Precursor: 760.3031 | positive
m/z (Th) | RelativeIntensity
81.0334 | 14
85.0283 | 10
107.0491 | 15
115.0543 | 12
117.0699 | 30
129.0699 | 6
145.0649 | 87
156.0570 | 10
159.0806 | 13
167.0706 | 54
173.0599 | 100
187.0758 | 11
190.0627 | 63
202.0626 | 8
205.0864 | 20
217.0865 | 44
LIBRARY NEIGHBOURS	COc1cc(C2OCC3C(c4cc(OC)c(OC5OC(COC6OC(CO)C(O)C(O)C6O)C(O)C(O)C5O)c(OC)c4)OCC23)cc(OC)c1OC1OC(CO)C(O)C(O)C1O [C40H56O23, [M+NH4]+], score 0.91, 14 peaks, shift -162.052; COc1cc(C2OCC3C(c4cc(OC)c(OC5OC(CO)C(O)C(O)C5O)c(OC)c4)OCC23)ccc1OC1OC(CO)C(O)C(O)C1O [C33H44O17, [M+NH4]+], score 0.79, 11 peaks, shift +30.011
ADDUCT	[M+NH4]+
NEUTRAL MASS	742.2684
FORMULA	C34H46O18
NP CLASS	Shikimates and Phenylpropanoids; Lignans
NAME	Liriodendrin
SMILES	COc1cc(C2OCC3C(c4cc(OC)c(OC5OC(CO)C(O)C(O)C5O)c(OC)c4)OCC23)cc(OC)c1OC1OC(CO)C(O)C(O)C1O
REPORTED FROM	Eleutherococcus senticosus, Viscum album, among others
INSTRUMENT	Orbitrap ID-X
COLLISION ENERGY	60% (normalized)
